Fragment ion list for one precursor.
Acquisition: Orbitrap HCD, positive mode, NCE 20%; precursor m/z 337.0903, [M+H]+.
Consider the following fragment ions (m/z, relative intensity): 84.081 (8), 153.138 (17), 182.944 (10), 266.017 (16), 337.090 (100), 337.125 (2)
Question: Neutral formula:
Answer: C16H21BrN2O
Question: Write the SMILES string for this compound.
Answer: O=C(c1cccc(Br)c1)N1CCC(N2CCCC2)CC1
